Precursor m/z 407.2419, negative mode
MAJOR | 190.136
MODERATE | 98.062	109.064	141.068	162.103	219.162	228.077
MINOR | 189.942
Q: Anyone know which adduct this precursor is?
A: [M+HCOO]-
Q: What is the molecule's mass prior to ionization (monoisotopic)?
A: 362.2430
Q: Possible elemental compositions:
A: C15H31FN6O3 (-1.3 ppm), C18H30N6O2 (+1.9 ppm), C18H38N2OS2 (+3.2 ppm), C13H30F4N6O (+5.5 ppm), C18H32F6 (+7.9 ppm); 24 CHNOPSFCl formulas within 10 ppm
Q: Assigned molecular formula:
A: C18H30N6O2
Q: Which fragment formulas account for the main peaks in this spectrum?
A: 219.162 C12H19N4-; 190.136 C11H16N3-; 162.103 C9H12N3-; 141.068 C6H9N2O2-; 98.062 C5H8NO-
Q: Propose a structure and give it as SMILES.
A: CCCC(NC(N)=O)C(=O)N1CCCC(c2nnc3n2CCCCC3)C1
Q: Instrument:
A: Bruker timsTOF Pro 2
Q: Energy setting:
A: 60 eV
Q: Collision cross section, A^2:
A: 199.4
